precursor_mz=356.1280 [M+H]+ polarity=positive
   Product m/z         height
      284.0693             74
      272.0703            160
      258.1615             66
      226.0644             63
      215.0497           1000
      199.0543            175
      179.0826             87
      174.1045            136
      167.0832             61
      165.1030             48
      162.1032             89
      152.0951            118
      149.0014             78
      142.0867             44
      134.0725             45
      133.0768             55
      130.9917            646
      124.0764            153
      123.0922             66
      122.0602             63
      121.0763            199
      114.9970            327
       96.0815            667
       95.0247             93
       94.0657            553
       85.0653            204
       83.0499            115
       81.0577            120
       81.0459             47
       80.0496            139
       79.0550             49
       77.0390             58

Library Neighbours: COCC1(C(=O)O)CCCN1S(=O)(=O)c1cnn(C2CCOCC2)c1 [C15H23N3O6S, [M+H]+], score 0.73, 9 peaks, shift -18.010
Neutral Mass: 355.1202
Formula: C15H21N3O5S
Fragments: 215.0497 C8H11N2O3S+; 130.9917 C3H3N2O2S+; 114.9970 C3H3N2OS+; 96.0815 C6H10N+; 94.0657 C6H8N+
Smiles: CC1C2CN(S(=O)(=O)c3cnn(C4CCOCC4)c3)C1(C(=O)O)C2
Instrument: Bruker timsTOF Pro 2
Collision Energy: 40 eV
Ccs: 180.6
